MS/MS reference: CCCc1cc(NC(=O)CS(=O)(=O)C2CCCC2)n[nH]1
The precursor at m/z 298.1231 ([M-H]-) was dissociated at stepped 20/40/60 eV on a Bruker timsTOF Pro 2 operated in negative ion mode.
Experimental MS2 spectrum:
150.0671 | 999
121.0277 | 150
298.1227 | 103
78.9856 | 93
147.0484 | 52
Collision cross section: 174.0
